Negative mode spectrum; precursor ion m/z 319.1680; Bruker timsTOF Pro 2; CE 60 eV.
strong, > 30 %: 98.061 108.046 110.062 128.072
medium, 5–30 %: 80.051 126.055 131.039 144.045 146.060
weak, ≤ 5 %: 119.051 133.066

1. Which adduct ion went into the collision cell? [M-H]-
2. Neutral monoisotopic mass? 320.1736
3. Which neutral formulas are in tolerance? C16H29ClO4 (-0.5 ppm), C17H24N2O4 (+5.2 ppm), C15H26F2N2OS (+5.9 ppm), C13H26FN4O2P (-7.7 ppm); 27 CHNOPSFCl formulas within 10 ppm
4. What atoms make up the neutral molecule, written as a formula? C17H24N2O4
5. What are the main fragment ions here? 128.072 C6H10NO2-; 110.062 C6H8NO-; 108.046 C6H6NO-
6. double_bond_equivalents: 7
7. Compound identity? 4-{[3-(2-methoxyphenyl)propanamido]methyl}oxane-4-carboxamide
8. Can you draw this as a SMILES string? COc1ccccc1CCC(=O)NCC1(C(N)=O)CCOCC1
